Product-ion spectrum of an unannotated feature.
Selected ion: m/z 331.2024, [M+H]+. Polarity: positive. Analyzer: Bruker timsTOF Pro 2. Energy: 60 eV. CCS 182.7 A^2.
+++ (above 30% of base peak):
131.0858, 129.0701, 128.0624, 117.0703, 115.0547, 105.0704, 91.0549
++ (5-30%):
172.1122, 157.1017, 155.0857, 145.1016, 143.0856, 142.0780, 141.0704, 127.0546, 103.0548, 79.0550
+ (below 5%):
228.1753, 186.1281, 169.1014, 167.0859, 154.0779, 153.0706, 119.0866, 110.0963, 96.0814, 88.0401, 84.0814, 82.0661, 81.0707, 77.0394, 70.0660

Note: [M+H]+ assumed; M = 331.2024 - 1.0073 = 330.1951 Da.
Elemental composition C19H26N2O3 (+2.4 ppm, RDBE 8), picked from 26 formulas within 10 ppm.
Fragment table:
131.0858 C10H11+, loss of C9H16N2O3
129.0701 C10H9+, loss of C9H18N2O3
128.0624 C10H8+, loss of C9H19N2O3
117.0703 C9H9+, loss of C10H18N2O3
115.0547 C9H7+, loss of C10H20N2O3
105.0704 C8H9+, loss of C11H18N2O3
91.0549 C7H7+, loss of C12H20N2O3; benzyl/tropylium
For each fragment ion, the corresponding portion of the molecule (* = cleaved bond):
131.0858 *CCCCc1ccccc1*
129.0701 *CCCCc1ccccc1*
117.0703 *CCCc1ccccc1*
115.0547 *CCCc1ccccc1*
Spectrum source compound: O=C(O)CNC(=O)CN1CCCC2(CCCCc3ccccc32)C1, C19H26N2O3.
